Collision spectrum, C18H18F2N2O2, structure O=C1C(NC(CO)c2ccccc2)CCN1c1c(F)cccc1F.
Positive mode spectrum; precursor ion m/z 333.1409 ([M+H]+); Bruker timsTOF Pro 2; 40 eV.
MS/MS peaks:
strong (>30%): 142.0471 [C7H6F2N+] 103.0549
medium (5-30%): 121.0656
weak (<5%): 77.0391 [C6H5+] 79.0547 [C6H7+] 195.0733 [C10H9F2N2+]
